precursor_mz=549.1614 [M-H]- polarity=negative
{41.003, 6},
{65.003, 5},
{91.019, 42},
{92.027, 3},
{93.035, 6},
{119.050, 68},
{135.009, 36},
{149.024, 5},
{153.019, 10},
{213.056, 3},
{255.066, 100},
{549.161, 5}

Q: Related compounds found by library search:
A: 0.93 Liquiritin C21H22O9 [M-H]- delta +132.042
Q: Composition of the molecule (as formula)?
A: C26H30O13
Q: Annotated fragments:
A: 255.066 C15H11O4-; 153.019 C7H5O4-; 135.009 C7H3O3-; 119.050 C8H7O-; 93.035 C6H5O-; 91.019 C6H3O-; 65.003 C4HO-; 41.003 C2HO-
Q: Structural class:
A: Phenylpropanoids and polyketides > Flavonoids
Q: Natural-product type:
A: Shikimates and Phenylpropanoids > Flavonoids > Chalcones
Q: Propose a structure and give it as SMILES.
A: O=C(C=Cc1ccc(O)cc1)c1ccc(OC2OC(CO)C(O)C(O)C2OC2OCC(O)(CO)C2O)cc1O
Q: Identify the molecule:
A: Licraside
Q: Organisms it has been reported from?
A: Glycyrrhiza uralensis, Glycyrrhiza inflata, Glycyrrhiza glabra and 1 more
Q: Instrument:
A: Orbitrap ID-X, MSn scans merged into one pseudo-MS2
Q: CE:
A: merged NCE 20/40/45/60
